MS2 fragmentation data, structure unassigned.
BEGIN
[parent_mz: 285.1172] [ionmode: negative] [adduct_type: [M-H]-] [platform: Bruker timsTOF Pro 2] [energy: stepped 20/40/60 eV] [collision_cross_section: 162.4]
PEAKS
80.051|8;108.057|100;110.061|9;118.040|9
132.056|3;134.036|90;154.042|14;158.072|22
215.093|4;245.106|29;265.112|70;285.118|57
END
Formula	C12H16F2N4O2
Smiles	Cc1nnccc1NC(=O)N1CCOCC1CC(F)F
